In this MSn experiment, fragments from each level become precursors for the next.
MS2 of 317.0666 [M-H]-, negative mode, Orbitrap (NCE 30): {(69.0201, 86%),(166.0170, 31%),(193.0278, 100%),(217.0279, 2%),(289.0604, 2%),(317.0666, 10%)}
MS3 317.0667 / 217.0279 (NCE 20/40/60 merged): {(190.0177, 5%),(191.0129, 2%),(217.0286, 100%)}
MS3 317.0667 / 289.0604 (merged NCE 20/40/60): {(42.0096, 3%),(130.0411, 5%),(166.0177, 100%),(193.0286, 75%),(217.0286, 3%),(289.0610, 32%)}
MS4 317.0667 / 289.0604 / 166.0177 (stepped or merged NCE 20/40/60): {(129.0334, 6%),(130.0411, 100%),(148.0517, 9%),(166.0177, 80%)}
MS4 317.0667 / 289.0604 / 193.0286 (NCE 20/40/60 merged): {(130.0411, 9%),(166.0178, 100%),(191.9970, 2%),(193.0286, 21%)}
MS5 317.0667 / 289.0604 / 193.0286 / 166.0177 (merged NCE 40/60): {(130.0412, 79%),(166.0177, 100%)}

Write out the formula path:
C12H10ClN8O-, minus C2H4N4O gives C10H6ClN4-
C12H10ClN8O-, minus N2 gives C12H10ClN6O-, minus C4H4N2O gives C8H6ClN4-, minus CHN gives C7H5ClN3-
Question: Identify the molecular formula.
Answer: C12H11ClN8O
Question: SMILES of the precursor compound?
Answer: O=C(CCn1cnnn1)Nc1cc(Cl)ccc1-n1cncn1
